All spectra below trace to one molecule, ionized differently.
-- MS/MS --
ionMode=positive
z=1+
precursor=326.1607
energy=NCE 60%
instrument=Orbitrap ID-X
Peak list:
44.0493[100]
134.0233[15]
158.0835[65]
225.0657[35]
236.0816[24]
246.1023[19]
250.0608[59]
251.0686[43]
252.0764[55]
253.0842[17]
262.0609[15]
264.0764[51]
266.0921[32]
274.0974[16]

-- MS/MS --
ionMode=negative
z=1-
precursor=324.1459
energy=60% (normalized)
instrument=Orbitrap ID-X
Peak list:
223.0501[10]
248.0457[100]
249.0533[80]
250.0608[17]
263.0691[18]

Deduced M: 325.1534 from 326.1607 as [M+H]+; 325.1532 from 324.1459 as [M-H]-.
Formula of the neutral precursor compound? C17H19N5O2. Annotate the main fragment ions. from the [M-H]- precursor, 263.0691 C15H9N3O2-; 250.0608 C14H8N3O2-; 249.0533 C14H7N3O2-; 248.0457 C14H6N3O2-; 223.0501 C13H7N2O2-. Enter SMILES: NCCNc1ccc(NCCN)c2c1C(=O)c1ccncc1C2=O. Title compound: Pixantrone.
